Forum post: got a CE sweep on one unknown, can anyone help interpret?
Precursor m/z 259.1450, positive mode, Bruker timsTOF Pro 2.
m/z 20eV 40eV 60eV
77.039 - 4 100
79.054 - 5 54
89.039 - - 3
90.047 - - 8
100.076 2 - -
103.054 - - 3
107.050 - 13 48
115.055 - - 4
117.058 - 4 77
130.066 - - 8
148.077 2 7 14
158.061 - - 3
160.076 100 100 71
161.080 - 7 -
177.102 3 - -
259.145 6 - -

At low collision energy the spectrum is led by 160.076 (C10H10NO+); at high energy, 77.039 (C6H5+) takes over.
Question: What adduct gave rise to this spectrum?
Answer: [M+H-H2O]+
Question: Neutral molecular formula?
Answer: C15H20N2O3
Question: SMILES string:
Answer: CC(C)(C)NC(=O)CNC(=O)c1ccc2c(c1)COC2
